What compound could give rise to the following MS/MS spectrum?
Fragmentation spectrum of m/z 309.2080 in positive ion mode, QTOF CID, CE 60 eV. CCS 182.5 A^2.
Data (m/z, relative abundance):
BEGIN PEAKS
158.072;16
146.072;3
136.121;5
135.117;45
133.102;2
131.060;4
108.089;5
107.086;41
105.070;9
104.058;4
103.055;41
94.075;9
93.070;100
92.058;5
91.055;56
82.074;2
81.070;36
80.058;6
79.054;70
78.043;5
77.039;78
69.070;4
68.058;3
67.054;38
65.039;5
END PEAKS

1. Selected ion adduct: [M+H]+
2. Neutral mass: 308.2001
3. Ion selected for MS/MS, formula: C19H25N4+
4. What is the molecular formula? C19H24N4
5. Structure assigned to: N-[(1-phenyl-1H-1,2,4-triazol-3-yl)methyl]adamantan-2-amine
6. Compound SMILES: c1ccc(-n2cnc(CNC3C4CC5CC(C4)CC3C5)n2)cc1
